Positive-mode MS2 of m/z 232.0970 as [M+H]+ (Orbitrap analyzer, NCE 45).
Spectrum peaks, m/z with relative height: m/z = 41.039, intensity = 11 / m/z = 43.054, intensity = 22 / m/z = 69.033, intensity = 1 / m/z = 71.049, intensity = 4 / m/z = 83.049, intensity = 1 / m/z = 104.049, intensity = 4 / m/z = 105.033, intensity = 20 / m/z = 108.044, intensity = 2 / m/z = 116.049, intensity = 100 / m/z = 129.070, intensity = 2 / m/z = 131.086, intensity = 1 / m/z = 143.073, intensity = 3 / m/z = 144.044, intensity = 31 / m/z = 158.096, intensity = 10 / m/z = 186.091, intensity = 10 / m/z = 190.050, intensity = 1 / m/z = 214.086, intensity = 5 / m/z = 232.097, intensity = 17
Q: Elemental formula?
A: C13H13NO3
Q: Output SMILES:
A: CC(C)c1oc(-c2ccccc2)nc1C(=O)O
